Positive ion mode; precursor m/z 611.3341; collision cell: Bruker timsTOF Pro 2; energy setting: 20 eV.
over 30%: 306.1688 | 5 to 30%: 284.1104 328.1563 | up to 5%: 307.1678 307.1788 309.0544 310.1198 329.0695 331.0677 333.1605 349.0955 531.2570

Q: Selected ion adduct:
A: [2M+H]+
Q: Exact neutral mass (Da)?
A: 305.1627
Q: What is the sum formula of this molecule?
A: C17H23NO4
Q: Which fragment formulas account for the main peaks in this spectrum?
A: 306.1688 C17H24NO4+
